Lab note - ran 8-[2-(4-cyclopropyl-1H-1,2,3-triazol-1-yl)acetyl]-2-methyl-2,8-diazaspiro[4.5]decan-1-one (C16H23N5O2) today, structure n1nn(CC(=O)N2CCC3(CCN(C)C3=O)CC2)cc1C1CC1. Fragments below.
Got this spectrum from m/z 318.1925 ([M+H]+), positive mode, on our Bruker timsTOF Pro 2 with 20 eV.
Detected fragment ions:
94.066	17
167.118	56
169.134	100
181.134	16
209.129	33
262.156	16
290.187	78
318.193	31
Collision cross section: 176.4
